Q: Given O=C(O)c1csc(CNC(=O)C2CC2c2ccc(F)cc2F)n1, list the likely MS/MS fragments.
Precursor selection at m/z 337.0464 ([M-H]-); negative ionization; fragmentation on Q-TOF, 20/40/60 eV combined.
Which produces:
<data>
<Peak mz="293.057" y="100" ion="C14H11F2N2OS-"/>
<Peak mz="113.017" y="58" ion="C4H5N2S-"/>
<Peak mz="252.030" y="6"/>
<Peak mz="337.044" y="3" ion="C15H11F2N2O3S-"/>
<Peak mz="232.026" y="2"/>
</data>
CCS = 185.5
